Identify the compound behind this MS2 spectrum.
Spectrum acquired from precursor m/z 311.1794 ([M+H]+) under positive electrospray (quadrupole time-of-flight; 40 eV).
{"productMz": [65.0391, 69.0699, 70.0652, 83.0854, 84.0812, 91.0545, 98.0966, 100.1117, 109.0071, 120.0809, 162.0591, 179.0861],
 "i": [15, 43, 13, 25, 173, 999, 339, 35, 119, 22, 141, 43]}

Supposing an [M+H]+ ion, M works out to 311.1794 - 1.0073 = 310.1721 Da.
Formula: C16H26N2O2S, +2.0 ppm, RDBE 5 (one of 26 candidates at 10 ppm).
Fragment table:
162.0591 C6H12NO2S+, loss of C10H15N
98.0966 C6H12N+, loss of C10H15NO2S
91.0545 C7H7+, loss of C9H20N2O2S; benzyl/tropylium
84.0812 C5H10N+, loss of C11H17NO2S; tetrahydropyridinium (piperidine type)
69.0699 C5H9+, loss of C11H18N2O2S
Give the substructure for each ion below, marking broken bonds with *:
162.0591 *S(=O)(=O)N1CCCC(C)C1
98.0966 *N1CCCC(C)C1
91.0545 *Cc1ccccc1
84.0812 *C1CCCN(*)C1
Spectrum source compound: CC1CCCN(S(=O)(=O)NC(C)CCc2ccccc2)C1, C16H26N2O2S.
